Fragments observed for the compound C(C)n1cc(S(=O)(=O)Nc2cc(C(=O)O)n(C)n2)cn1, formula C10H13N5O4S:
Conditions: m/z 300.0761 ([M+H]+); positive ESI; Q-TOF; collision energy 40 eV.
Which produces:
|Peak m/z|height|
|:---|:---|
|69.045|0.04|
|80.013|0.03|
|85.030|0.02|
|96.057|0.06|
|97.077|0.22|
|98.024|0.15|
|123.045|0.04|
|140.046|1.00|
|152.046|0.21|
|159.024|0.09|
|180.064|0.02|
|207.089|0.03|
|234.100|0.03|
